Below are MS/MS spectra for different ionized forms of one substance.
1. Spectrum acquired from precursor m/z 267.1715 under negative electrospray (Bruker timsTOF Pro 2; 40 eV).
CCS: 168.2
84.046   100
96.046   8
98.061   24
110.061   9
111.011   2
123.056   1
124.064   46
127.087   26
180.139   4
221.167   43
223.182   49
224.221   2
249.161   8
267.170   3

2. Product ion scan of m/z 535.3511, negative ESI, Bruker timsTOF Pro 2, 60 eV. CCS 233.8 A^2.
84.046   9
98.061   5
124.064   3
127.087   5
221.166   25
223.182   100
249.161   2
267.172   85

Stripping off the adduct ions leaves 268.1788 from 267.1715 as [M-H]-; 268.1792 from 535.3511 as [2M-H]-.
1. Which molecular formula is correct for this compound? C14H24N2O3
2. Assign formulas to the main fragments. from the [2M-H]- precursor, 267.172 C14H23N2O3-; 223.182 C13H23N2O-; 221.166 C13H21N2O-; 127.087 C6H11N2O-; 84.046 C4H6NO-
3. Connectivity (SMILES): O=C(O)C1CC1C(=O)NCCNC1CCCCCC1
4. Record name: rac-(1R,2R)-2-{[2-(cycloheptylamino)ethyl]carbamoyl}cyclopropane-1-carboxylic acid
